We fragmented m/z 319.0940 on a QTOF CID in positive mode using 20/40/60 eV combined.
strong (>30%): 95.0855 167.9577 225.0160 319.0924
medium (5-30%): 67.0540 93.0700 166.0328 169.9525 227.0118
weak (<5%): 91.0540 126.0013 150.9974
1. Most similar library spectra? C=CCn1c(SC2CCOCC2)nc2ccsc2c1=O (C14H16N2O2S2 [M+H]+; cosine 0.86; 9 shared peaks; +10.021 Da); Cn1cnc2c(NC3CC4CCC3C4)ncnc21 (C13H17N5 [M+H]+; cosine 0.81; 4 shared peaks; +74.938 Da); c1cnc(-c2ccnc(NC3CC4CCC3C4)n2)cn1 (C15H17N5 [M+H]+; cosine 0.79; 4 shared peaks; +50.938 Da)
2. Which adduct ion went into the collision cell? [M+H-H2O]+
3. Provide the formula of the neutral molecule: C16H20N2O2S2
4. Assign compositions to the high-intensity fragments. 225.0160 C9H9N2OS2+, 167.9577 C6H2NOS2+, 95.0855 C7H11+, 93.0700 C7H9+, 67.0540 C5H7+
5. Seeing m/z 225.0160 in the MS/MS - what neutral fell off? C7H10
6. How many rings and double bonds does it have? 8
7. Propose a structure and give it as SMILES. c1cc2c(=O)n(CC=C)c(SCC3(O)CCCCC3)nc2s1
8. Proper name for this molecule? 2-{[(1-hydroxycyclohexyl)methyl]sulfanyl}-3-(prop-2-en-1-yl)-3H,4H-thieno[2,3-d]pyrimidin-4-one
